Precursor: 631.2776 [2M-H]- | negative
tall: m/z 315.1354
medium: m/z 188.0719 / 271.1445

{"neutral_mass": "316.1423", "formula": "C17H20N2O4", "rdbe": "9", "groups": "carboxylic acid; amide; lactam; benzene ring", "smiles": "O=C(O)c1cccc(CNC(=O)C2CC(=O)N(CC3CC3)C2)c1", "instrument": "Bruker timsTOF Pro 2", "collision_energy": "40 eV", "ccs": "250.0"}
